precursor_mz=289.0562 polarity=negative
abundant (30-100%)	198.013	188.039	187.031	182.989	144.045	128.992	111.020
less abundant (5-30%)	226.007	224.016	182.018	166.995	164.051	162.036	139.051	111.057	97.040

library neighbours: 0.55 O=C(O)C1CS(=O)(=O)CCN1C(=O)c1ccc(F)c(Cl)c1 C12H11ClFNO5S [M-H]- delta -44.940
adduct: [M-H]-
formula: C12H13ClF2N2O2
smiles: c1cc(F)c(Cl)cc1C(=O)NC(C)C(=O)NCCF
instrument: Bruker timsTOF Pro 2
collision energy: 40 eV
ccs: 162.8
